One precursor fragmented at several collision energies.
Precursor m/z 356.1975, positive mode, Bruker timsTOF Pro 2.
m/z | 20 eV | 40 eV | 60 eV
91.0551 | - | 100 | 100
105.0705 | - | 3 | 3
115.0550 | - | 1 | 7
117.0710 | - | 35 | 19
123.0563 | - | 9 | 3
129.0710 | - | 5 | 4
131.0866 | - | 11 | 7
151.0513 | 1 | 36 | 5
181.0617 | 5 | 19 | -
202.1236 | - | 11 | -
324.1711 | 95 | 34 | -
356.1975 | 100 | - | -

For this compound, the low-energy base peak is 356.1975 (C20H26N3O3+) and the high-energy base peak is 91.0551 (C7H7+).
Adduct: [M+H]+
Formula: C20H25N3O3
Smiles: COCCn1nc(C(=O)N2CCC(Cc3ccccc3)CC2)ccc1=O
